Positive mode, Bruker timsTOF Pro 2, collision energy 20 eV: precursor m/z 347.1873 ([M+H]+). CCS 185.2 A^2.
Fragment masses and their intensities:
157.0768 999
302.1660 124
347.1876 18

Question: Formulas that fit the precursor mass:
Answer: C14H28F2O7 (-0.8 ppm), C13H24ClFN8 (+1.1 ppm), C21H22N4O (+1.9 ppm), C14H27N4O4P (+8.8 ppm), C13H29F2N2O4P (-9.5 ppm); 45 CHNOPSFCl formulas within 10 ppm
Question: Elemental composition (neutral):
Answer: C21H22N4O
Question: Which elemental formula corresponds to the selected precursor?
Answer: C21H23N4O+
Question: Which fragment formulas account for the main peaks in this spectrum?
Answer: 302.1660 C20H20N3+, 157.0768 C10H9N2+
Question: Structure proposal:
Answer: CC1CC(C(N)=O)c2ccccc2N1Cc1ccc(-n2cccn2)cc1
Question: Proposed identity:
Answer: 2-methyl-1-{[4-(1H-pyrazol-1-yl)phenyl]methyl}-1,2,3,4-tetrahydroquinoline-4-carboxamide
